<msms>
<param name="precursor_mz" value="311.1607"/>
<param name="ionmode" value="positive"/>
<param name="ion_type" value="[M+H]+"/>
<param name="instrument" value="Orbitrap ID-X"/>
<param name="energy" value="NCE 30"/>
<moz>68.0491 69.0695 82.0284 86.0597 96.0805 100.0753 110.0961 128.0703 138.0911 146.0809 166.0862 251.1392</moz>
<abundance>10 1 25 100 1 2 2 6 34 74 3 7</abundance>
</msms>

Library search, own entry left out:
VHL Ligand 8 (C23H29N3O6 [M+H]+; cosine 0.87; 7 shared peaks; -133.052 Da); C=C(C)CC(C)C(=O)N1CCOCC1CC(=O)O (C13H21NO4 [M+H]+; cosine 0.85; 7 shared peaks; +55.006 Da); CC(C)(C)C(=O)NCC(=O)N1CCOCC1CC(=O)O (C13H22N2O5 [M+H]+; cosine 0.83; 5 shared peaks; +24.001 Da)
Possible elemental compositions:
C15H22N2O5 (+1.8 ppm), C18H21F3O (-3.3 ppm), C13H27O6P (-3.6 ppm), C10H23ClN6O3 (+4.5 ppm); 17 CHNOPSFCl formulas within 5 ppm
Formula:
C15H22N2O5
Enter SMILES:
CC(C)C(C(=O)N1CC(O)CC1C(=O)OC)c1cc(C)no1
